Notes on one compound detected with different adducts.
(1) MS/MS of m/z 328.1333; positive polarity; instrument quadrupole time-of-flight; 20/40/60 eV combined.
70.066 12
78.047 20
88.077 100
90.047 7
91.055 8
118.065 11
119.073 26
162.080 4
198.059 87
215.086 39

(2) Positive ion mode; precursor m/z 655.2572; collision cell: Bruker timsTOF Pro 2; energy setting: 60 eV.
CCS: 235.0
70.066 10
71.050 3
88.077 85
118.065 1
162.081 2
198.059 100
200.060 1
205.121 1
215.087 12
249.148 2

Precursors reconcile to 327.1260 from 328.1333 as [M+H]+; 327.1250 from 655.2572 as [2M+H]+.
{"formula": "C14H21N3O4S", "fragments": "from the [2M+H]+ precursor, 198.059 C9H12NO2S+, 88.077 C4H10NO+, 70.066 C4H8N+", "smiles": "c1c(CNC(=O)NC2CC(O)C2)cccc1N(C)S(C)(=O)=O"}
